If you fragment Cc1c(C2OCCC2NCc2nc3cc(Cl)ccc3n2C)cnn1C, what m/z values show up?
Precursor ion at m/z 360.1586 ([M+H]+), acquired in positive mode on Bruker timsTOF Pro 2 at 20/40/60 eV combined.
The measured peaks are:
109.0766 : 24% C6H9N2+, 117.0576 : 6% C8H7N+, 137.0718 : 4% C7H9N2O+, 144.0686 : 8% C9H8N2+, 150.1029 : 6% C8H12N3+, 151.1105 : 11%, 162.1032 : 7% C9H12N3+, 163.1100 : 8%, 165.1029 : 4% C9H13N2O+, 167.0378 : 8% C8H8ClN2+, 176.1186 : 5% C10H14N3+, 179.0378 : 100% C9H8ClN2+, 181.1210 : 3%, 330.1488 : 38% C17H21ClN5+, 342.1490 : 25% C18H21ClN5+, 360.1596 : 18% C18H23ClN5O+
